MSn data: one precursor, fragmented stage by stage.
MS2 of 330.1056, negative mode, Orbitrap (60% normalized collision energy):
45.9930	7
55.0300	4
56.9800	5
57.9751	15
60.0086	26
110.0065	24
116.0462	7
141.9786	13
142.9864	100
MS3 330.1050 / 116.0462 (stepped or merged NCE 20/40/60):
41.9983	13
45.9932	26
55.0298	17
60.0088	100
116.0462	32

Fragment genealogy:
C12H20N5O2S2-, minus C9H14N2S2 gives C3H6N3O2-
Which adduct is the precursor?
[M-H]-
Formula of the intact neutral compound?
C12H21N5O2S2
What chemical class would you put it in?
Azoles / Thiazoles
Best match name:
Axid Ar
Annotation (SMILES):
c1(CN(C)C)nc(CSCCNC(=C[N+](=O)[O-])NC)cs1
